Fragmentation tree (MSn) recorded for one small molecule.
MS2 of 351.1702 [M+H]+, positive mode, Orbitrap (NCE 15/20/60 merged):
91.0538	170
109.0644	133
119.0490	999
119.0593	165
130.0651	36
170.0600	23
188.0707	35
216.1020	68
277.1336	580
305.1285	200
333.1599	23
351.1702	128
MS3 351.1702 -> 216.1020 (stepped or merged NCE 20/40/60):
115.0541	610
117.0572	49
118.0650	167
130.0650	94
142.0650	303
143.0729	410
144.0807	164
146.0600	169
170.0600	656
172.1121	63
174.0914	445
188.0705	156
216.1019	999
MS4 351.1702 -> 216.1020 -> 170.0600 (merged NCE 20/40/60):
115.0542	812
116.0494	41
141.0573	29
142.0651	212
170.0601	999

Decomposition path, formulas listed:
C21H23N2O3+ -(C8H9NO)-> C13H14NO2+ -(C2H6O)-> C11H8NO+
FORMULA: C21H22N2O3
SMILES: CCOC(=O)C(Cc1c[nH]c2ccccc12)NC(=O)c1ccc(C)cc1
